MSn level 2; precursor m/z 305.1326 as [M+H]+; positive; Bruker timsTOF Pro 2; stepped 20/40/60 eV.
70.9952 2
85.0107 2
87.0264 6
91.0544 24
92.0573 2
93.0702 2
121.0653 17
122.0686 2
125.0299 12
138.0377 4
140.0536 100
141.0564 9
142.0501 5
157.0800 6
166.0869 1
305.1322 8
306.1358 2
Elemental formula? C16H20N2O2S
Major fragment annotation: 157.0800 C7H13N2S+; 140.0536 C7H10NS+; 138.0377 C7H8NS+; 125.0299 C6H7NS+; 121.0653 C8H9O+; 91.0544 C7H7+
Which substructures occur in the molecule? amide; methoxy; benzene ring; thiazole
Annotated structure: CCc1cnc(C(C)NC(=O)Cc2ccccc2OC)s1
